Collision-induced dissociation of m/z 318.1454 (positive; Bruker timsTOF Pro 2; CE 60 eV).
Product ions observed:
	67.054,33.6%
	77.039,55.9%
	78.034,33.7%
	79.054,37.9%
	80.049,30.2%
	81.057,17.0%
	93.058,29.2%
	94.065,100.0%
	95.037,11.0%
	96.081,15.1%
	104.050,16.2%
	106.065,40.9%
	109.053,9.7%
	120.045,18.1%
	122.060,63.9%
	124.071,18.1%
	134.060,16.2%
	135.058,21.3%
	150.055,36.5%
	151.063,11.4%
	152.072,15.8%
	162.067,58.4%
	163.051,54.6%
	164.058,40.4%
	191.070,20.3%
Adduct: [M+H]+
Formula: C16H19N3O4
Name: N-(3-methoxypyridin-2-yl)-N-methyl-2-(oxan-4-yl)-1,3-oxazole-4-carboxamide
Smiles: COc1cccnc1N(C)C(=O)c1coc(C2CCOCC2)n1
